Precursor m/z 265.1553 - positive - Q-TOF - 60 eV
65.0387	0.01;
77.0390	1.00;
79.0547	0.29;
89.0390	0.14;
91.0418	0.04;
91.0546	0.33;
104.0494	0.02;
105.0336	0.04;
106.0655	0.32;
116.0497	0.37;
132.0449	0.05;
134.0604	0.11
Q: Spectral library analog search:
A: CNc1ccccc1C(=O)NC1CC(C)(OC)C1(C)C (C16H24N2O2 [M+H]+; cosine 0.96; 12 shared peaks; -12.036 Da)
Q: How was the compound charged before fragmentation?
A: [M+H]+
Q: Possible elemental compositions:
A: C7H20N8OS (-0.2 ppm), C14H20N2O3 (+2.4 ppm), C8H21N6O2P (+6.3 ppm), C14H20F4 (-7.9 ppm); 12 CHNOPSFCl formulas within 10 ppm
Q: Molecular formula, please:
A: C14H20N2O3
Q: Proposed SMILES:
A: CNc1ccccc1C(=O)NCC1(O)CCOC1C
